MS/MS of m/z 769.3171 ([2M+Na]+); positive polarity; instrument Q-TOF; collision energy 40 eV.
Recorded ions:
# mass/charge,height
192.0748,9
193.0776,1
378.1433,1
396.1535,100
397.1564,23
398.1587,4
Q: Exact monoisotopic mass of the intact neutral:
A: 373.1638
Q: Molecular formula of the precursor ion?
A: C38H46N6NaO10+
Q: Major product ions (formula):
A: 396.1535 C19H23N3NaO5+, 192.0748 C7H11N3NaO2+
Q: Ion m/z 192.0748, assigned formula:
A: C7H11N3NaO2+
Q: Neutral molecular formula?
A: C19H23N3O5
Q: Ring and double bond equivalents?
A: 10
Q: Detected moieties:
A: amide; methoxy; benzene ring
Q: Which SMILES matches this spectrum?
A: CC=Cc1ccc(OCC(=O)N(C)CC(=O)Nc2cc(C)on2)c(OC)c1
Q: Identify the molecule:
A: 2-[2-methoxy-4-(prop-1-en-1-yl)phenoxy]-N-methyl-N-{[(5-methyl-1,2-oxazol-3-yl)carbamoyl]methyl}acetamide
